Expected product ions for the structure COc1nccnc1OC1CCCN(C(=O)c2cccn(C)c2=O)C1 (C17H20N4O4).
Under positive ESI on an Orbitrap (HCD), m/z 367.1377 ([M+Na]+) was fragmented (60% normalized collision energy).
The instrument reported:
136.0389,"21" "C7H6NO2+"
154.0494,"100"
241.0945,"47" "C12H14N2NaO2+"
